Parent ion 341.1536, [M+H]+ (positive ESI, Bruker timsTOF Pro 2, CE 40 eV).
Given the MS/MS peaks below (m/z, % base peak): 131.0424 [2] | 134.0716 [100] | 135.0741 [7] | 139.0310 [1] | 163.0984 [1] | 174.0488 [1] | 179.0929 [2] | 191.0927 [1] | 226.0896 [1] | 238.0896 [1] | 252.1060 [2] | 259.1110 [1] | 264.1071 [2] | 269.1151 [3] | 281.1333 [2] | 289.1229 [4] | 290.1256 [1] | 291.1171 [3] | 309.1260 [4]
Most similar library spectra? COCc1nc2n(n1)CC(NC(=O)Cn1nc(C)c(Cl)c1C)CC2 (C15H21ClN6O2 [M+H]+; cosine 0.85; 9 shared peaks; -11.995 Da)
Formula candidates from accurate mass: C14H18F2N6O2 (+1.2 ppm), C12H23F2N4O3P (-3.7 ppm), C22H19F3 (+7.2 ppm); 59 CHNOPSFCl formulas within 10 ppm
Determine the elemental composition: C14H18F2N6O2
Assign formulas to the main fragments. 309.1260 C13H15F2N6O+; 291.1171 C13H13F2N6+; 134.0716 C7H8N3+
What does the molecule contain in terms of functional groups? amide; methoxy; pyrazole
Give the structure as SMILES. COCc1nc2n(n1)CC(NC(=O)Cn1ccc(C(F)F)n1)CC2
